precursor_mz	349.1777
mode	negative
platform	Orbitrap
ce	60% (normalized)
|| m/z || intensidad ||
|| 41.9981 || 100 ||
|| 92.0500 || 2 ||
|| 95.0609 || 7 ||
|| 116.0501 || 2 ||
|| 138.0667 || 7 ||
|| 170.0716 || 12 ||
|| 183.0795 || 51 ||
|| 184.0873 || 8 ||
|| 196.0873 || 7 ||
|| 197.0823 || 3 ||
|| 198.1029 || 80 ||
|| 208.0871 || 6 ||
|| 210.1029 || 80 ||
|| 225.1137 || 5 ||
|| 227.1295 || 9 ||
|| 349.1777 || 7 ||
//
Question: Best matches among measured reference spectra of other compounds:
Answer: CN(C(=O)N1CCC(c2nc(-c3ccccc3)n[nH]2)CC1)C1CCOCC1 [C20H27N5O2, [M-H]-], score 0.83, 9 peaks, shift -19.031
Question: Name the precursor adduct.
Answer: [M-H]-
Question: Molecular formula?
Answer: C19H22N6O
Question: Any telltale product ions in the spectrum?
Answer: 41.9981 = cyanate
Question: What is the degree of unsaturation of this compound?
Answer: 12
Question: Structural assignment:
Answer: Cc1cc(C(=O)N2CCC(c3nc(-c4ccccc4)n[nH]3)CC2)nn1C
